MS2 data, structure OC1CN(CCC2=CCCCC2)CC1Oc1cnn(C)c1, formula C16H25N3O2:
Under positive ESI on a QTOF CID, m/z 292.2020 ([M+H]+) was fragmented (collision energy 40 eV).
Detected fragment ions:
81.0708 6
82.0663 90
98.0610 26
99.0685 19
109.1021 15
111.0560 6
138.1287 6
196.1088 100
CCS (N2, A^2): 174.4
